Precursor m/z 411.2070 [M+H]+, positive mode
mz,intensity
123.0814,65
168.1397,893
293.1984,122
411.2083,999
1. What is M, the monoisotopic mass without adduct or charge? 410.1988
2. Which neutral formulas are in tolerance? C11H30Cl2F2N10 (-0.7 ppm), C19H30N4O4S (+2.3 ppm), C23H22N8 (+7.3 ppm), C17H30N8S2 (-9.2 ppm); 98 CHNOPSFCl formulas within 10 ppm
3. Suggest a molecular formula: C19H30N4O4S
4. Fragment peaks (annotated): 293.1984 C15H25N4O2+, 168.1397 C10H18NO+, 123.0814 C8H11O+
5. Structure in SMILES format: Cc1cc(NC(=O)CN2CCCC3(CCOCC3)C2)n(C2CCS(=O)(=O)C2)n1
6. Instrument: Bruker timsTOF Pro 2
7. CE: 20/40/60 eV combined
8. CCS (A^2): 200.8
